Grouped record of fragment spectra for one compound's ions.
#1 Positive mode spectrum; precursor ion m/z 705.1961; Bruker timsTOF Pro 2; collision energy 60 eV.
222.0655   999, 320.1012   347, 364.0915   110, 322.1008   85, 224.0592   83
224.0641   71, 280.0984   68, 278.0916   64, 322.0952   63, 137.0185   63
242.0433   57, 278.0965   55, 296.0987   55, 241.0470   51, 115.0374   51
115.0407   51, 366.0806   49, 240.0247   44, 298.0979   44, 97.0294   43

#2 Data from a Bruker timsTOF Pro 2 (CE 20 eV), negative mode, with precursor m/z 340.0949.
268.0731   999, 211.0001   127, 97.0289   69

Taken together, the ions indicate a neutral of 341.1034 from 705.1961 as [2M+Na]+; 341.1022 from 340.0949 as [M-H]-.
1. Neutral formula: C16H20ClNO5
2. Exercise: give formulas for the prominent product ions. from the [2M+Na]+ precursor, 364.0915 C16H20ClNNaO5+; 320.1012 C15H20ClNNaO3+; 278.0916 C13H18ClNNaO2+; 241.0470 C12H10NaO4+; 222.0655 C10H14ClNNaO+
3. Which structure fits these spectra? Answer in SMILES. CC(C)COc1ccc(NC(=O)C2(C(=O)O)CCCO2)cc1Cl
